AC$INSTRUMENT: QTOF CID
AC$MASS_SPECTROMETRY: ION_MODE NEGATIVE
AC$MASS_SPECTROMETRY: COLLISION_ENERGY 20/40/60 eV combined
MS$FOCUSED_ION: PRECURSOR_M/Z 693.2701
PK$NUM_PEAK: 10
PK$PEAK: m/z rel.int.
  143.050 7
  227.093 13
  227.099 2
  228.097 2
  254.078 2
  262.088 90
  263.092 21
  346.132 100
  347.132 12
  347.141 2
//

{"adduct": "[2M-H]-", "formula": "C19H17N5O2", "fragments": "346.132 C19H16N5O2-; 262.088 C17H12NO2-; 227.093 C12H11N4O-; 143.050 C10H7O-", "groups": "amide; phenol; benzene ring", "smiles": "CC1=C(C(=O)Nc2ccccc2)C(c2cccc(O)c2)n2ncnc2N1"}
